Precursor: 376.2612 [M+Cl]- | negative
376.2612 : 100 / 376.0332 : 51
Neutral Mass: 341.2930
Candidate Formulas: C20H39NO3 (-3.5 ppm), C16H35N7O (+4.4 ppm)
Formula: C20H39NO3
Instrument: Orbitrap ID-X
Collision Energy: NCE 15
